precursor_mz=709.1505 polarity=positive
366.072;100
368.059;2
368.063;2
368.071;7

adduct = [2M+Na]+
neutral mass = 343.0813
formula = C17H17N3OS2
instrument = Bruker timsTOF Pro 2
collision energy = stepped 20/40/60 eV
ccs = 248.1
